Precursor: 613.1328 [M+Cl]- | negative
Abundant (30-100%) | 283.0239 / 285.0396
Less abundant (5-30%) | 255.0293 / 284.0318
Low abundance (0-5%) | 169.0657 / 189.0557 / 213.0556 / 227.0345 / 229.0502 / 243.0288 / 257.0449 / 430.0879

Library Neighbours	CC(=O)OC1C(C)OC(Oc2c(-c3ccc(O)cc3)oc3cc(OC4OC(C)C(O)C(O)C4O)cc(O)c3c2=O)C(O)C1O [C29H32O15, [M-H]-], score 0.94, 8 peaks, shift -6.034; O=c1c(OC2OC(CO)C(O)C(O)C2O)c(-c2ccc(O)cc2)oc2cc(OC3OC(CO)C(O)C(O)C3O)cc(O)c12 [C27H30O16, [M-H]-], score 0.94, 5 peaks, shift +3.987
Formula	C27H30O14
Groups	phenol; alcohol; glycoside; benzene ring
Name	Kaempferitrin
Smiles	CC1OC(Oc2cc(O)c3c(=O)c(OC4OC(C)C(O)C(O)C4O)c(-c4ccc(O)cc4)oc3c2)C(O)C(O)C1O
Reported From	Arabidopsis thaliana, Chenopodiastrum murale, Justicia spicigera, Humulus lupulus and others
Instrument	Orbitrap ID-X
Collision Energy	60% (normalized)
